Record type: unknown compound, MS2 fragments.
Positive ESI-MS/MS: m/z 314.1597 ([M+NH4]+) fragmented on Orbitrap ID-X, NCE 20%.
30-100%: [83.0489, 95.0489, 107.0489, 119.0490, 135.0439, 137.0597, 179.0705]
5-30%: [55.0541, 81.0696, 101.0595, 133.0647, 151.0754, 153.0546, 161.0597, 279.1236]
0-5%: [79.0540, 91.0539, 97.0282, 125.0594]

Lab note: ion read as [M+NH4]+, so M = 314.1597 - 18.0338 = 296.1259 Da.
Mass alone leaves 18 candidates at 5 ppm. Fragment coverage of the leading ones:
C15H20O6 -0.4 ppm, 95%
C16H21FO2S +4.2 ppm, 87%
C16H16N4O2 -4.9 ppm, 87%
The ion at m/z 179.0705 discriminates the candidates: C15H20O6 gives C10H11O3+, while C16H16N4O2 offers no subformula.
C15H20O6 (-0.4 ppm, RDBE 6) gives the best fit to the product ions.
So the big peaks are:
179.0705 C10H11O3+, loss of C5H13NO3
137.0597 C8H9O2+, loss of C7H15NO4
135.0439 C8H7O2+, loss of C7H17NO4
119.0490 C8H7O+, loss of C7H17NO5
107.0489 C7H7O+, loss of C8H17NO5
95.0489 C6H7O+, loss of C9H17NO5
83.0489 C5H7O+, loss of C10H17NO5
Assign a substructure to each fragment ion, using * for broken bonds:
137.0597 *C=CC(*)OC(=O)C(C)=CC
135.0439 *C=CC(*)OC(=O)C(C)=CC
83.0489 *C(=O)C(C)=CC
State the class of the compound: Pyrans / Pyranones and derivatives
Exam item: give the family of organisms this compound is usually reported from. Diaporthaceae
The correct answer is Phomopsolide B, C15H20O6, SMILES CC(O)C(O)C=CC1OC(=O)C=CC1OC(=O)C(C)=CC.
